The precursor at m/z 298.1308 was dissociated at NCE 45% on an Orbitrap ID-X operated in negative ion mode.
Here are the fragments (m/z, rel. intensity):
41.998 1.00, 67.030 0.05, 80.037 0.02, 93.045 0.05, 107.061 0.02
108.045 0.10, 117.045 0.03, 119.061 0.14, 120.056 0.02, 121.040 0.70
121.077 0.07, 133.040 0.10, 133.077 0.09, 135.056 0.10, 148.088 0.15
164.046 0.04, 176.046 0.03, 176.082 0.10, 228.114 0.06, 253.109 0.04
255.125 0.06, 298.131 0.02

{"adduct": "[M-H]-", "formula": "C15H17N5O2", "fragments": "148.088 C8H10N3-; 121.040 C6H5N2O-; 41.998 CNO-", "groups": "amide; pyridine; piperidine; imidazole", "smiles": "NC(=O)c1ccc(C(=O)N2CCCC(c3ncc[nH]3)C2)cn1"}
